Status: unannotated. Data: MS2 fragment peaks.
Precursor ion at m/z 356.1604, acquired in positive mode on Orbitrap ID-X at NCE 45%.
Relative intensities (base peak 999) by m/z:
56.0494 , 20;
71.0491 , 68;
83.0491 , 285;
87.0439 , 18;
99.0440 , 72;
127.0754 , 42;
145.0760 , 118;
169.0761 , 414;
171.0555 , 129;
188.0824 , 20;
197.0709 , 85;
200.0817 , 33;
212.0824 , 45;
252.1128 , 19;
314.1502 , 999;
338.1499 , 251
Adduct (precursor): [M+H]+. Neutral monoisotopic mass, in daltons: 355.1532. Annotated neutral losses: C2H2O (ketene) to 314.1502. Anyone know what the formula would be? C19H21N3O4. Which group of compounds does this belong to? Organoheterocyclic compounds > Quinolines and derivatives. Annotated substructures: amide, benzene ring, pyridine, piperidine. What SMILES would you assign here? CC(=O)Nc1cccc2c(C(=O)N3CCC4(CC3)OCCO4)ccnc12. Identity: N-(4-{1,4-DIOXA-8-AZASPIRO[4.5]DECANE-8-CARBONYL}QUINOLIN-8-YL)ACETAMIDE.
